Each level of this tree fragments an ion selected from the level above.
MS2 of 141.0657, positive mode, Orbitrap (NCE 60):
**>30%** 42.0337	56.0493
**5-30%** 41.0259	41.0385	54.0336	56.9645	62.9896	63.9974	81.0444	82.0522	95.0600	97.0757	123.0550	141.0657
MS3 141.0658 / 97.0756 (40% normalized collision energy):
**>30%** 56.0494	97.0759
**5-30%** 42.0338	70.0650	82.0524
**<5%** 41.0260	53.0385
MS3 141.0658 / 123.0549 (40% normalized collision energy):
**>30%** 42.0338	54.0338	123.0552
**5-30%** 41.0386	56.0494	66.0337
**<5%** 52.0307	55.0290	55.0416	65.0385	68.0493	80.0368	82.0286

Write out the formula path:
C6H9N2O2+, minus CO2 gives C5H9N2+
C6H9N2O2+, minus H2O gives C6H7N2O+
{"adduct": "[M+H]+", "formula": "C6H8N2O2", "smiles": "Cc1c(C(=O)O)cnn1C"}
